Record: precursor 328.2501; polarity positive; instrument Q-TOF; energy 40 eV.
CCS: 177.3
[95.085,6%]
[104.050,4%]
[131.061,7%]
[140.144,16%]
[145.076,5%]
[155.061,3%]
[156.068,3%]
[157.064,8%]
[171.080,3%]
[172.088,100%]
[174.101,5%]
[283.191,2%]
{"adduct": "[M+H]+", "formula": "C19H29N5", "fragments": "172.088 C10H10N3+, 171.080 C10H9N3+, 157.064 C9H7N3+, 155.061 C10H7N2+, 140.144 C9H18N+, 95.085 C7H11+", "groups": "secondary amine; tertiary amine; pyridine; pyrazole", "smiles": "CN(C)C1(CNCc2cn(C)nc2-c2ccncc2)CCCCC1"}
